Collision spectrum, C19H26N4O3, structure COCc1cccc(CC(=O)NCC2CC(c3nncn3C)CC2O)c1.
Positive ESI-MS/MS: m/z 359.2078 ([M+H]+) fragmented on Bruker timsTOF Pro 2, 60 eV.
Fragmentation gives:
77.0387 41.2 [C6H5+], 79.0542 38.2 [C6H7+], 84.0555 53.4 [C3H6N3+], 94.0655 28.8 [C6H8N+], 95.0492 10.1 [C6H7O+], 103.0545 32.2 [C8H7+], 105.0703 100.0 [C8H9+], 110.0714 13.3 [C5H8N3+], 131.0496 42.5 [C9H7O+], 134.0720 10.5 [C7H8N3+], 146.0713 22.6 [C8H8N3+], 147.0794 30.5 [C10H11O+], 148.0862 35.9 [C8H10N3+], 150.1032 11.2 [C8H12N3+], 160.0875 35.6 [C9H10N3+], 162.1033 67.4 [C9H12N3+]
